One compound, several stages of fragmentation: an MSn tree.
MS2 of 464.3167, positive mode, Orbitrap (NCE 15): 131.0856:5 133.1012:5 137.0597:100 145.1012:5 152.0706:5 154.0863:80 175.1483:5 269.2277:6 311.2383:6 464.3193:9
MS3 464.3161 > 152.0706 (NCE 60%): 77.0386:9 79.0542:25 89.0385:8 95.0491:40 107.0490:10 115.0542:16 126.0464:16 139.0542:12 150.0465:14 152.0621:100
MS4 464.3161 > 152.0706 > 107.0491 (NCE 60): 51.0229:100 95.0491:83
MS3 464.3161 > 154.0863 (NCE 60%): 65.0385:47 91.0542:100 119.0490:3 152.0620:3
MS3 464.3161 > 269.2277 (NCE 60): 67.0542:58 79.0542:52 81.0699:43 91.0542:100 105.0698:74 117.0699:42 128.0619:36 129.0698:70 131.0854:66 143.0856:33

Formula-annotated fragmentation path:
C30H42NO3+ -(C22H32O)-> C8H10NO2+ -(CH3NO)-> C7H7O+
C30H42NO3+ -(C22H30O)-> C8H12NO2+
C30H42NO3+ -(C10H13NO3)-> C20H29+
adduct	[M+H]+
formula	C30H41NO3
smiles	C(=CCC=CCC=CCC=CCC)CC=CCC=CCCC(=O)NCCc1ccc(O)c(O)c1
name	dopamine-C22:6
